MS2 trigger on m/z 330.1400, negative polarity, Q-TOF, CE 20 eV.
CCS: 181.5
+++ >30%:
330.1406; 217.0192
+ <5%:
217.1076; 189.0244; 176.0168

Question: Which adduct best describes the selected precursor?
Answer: [M-H]-
Question: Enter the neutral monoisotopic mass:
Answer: 331.1467
Question: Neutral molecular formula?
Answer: C16H21N5OS
Question: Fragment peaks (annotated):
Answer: 217.0192 C9H5N4OS-; 189.0244 C8H5N4S-
Question: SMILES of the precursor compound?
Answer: CC1CCCC(C)N1C(=O)CSc1n[nH]c(-c2ccccn2)n1
